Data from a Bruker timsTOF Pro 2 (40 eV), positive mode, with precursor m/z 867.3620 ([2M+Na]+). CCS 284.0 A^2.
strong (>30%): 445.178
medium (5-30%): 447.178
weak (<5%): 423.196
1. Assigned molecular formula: C21H30N2O5S
2. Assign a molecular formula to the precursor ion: C42H60N4NaO10S2+
